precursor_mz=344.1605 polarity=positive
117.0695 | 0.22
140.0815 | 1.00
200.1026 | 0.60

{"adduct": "[M+H]+", "formula": "C18H21N3O4", "groups": "ester, amide, methoxy, benzene ring, pyrazole", "smiles": "COC(=O)C(Cc1c[nH]n(C)c1=O)NC(=O)C1Cc2ccccc2C1", "instrument": "Orbitrap ID-X", "collision_energy": "30% (normalized)"}
